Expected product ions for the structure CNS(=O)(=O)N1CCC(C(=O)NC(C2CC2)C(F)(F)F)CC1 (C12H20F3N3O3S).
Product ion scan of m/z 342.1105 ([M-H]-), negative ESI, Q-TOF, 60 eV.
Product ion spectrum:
68.997 100
93.035 6
122.060 7
142.067 5
189.099 2
249.124 2
CCS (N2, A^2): 169.2
